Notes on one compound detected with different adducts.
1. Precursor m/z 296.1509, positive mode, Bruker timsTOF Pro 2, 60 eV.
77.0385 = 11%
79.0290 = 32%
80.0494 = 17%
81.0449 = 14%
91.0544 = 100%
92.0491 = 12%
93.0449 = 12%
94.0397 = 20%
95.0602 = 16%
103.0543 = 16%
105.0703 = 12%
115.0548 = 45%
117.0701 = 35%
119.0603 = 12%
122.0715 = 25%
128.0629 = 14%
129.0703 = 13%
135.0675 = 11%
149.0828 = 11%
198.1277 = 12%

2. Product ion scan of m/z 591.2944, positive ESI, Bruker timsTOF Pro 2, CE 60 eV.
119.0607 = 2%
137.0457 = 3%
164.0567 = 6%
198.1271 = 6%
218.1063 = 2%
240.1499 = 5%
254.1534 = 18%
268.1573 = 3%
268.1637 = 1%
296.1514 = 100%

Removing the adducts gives 295.1436 from 296.1509 as [M+H]+, 295.1436 from 591.2944 as [2M+H]+.
Question: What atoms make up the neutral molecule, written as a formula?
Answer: C16H17N5O
Question: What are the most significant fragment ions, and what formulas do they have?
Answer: from the [2M+H]+ precursor, 296.1514 C16H18N5O+; 164.0567 C6H6N5O+
Question: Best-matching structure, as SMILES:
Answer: O=c1[nH]nc2ccc(N3CCC(c4ccccc4)CC3)nn12
Question: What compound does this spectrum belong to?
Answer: 6-(4-phenylpiperidin-1-yl)-2H,3H-[1,2,4]triazolo[4,3-b]pyridazin-3-one
